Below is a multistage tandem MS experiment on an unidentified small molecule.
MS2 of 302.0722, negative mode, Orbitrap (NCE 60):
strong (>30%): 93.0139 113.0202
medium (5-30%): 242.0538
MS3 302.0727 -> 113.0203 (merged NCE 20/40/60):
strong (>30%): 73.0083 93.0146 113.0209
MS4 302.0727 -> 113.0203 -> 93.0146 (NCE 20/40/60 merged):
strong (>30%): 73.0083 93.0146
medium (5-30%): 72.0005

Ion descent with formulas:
C13H9F5N3- -(C7H6F3N3)-> C6H3F2- -(FH)-> C6H2F-
ADDUCT: [M-H]-
FORMULA: C13H10F5N3
SMILES: Cc1nc(NCc2c(F)cccc2F)cc(C(F)(F)F)n1
